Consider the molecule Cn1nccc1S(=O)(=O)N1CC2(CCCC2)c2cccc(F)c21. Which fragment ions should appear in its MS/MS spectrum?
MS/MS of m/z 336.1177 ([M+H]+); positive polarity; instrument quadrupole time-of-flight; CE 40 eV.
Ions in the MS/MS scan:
m/z	int	assignment
81.0458	4
82.0534	5	C4H6N2+
83.0612	27	C4H7N2+
124.0563	6	C7H7FN+
147.0230	28
148.0562	100	C9H7FN+
161.0640	13
162.0719	15	C10H9FN+
175.0803	7
190.1035	62	C12H13FN+
Ion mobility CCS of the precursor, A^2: 175.1
